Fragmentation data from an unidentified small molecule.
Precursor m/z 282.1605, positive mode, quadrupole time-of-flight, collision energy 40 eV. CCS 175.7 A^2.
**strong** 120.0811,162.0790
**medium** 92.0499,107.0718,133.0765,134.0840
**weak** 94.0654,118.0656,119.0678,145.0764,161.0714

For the [M+H]+ case the neutral comes to 282.1605 - 1.0073 = 281.1532 Da.
Exam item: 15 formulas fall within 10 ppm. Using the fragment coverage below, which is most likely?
C17H19N3O +1.5 ppm, 97%
C14H20FN3O2 -2.6 ppm, 97%
C7H17F2N9O +2.9 ppm, 91%
Equal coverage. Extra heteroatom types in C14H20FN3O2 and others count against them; C17H19N3O stands (+1.5 ppm, RDBE 10).
Diagnostic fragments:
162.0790 C9H10N2O+, loss of C8H10N
134.0840 C8H10N2+, loss of C9H10NO
133.0765 C8H9N2+, loss of C9H11NO
120.0811 C8H10N+, loss of C9H10N2O
107.0718 C7H9N+, loss of C10H11N2O
92.0499 C6H6N+, loss of C11H14N2O
Parts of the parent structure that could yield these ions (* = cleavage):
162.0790 *Nc1ccc2c(c1)CCC(=O)N2
134.0840 *NC(C)c1cc(C)ccn1
133.0765 *NC(C)c1cc(C)ccn1
120.0811 *C(C)c1cc(C)ccn1
Compound: Cc1ccnc(C(C)Nc2ccc3c(c2)CCC(=O)N3)c1; Formula: C17H19N3O
